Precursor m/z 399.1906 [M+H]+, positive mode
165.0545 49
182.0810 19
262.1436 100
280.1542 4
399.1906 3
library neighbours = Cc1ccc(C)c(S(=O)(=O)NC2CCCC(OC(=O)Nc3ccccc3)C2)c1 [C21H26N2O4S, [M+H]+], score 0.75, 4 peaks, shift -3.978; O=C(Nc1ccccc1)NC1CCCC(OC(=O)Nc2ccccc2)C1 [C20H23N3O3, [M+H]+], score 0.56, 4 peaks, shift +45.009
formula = C22H26N2O5
smiles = COc1cccc(C(=O)NC2CCCC(OC(=O)Nc3ccccc3)C2)c1OC
instrument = Orbitrap ID-X
collision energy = NCE 20
